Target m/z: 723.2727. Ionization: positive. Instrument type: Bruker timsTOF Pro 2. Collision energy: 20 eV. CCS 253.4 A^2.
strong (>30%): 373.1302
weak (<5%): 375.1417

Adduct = [2M+Na]+
Formula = C16H22N4O3S
Precursor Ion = C32H44N8NaO6S2+
